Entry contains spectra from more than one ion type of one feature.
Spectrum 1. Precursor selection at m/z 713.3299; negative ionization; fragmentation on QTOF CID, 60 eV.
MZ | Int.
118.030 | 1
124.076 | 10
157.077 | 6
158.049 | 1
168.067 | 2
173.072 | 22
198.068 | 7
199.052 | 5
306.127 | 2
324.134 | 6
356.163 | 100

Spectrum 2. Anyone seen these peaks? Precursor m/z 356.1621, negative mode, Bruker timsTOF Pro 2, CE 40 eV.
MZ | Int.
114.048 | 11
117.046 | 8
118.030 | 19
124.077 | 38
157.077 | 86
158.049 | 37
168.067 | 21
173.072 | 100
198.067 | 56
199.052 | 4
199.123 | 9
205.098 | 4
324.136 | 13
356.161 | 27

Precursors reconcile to 357.1686 from 713.3299 as [2M-H]-, 357.1694 from 356.1621 as [M-H]-.
Q: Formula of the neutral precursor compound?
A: C19H23N3O4
Q: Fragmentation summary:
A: from the [2M-H]- precursor, 356.163 C19H22N3O4-; 198.068 C11H8N3O-; 173.072 C10H9N2O-; 157.077 C10H9N2-; 124.076 C7H10NO-
Q: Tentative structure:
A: c1cccc(OC)c1-c1nn(C)cc1C(=O)NC1CCC(C(=O)O)CC1
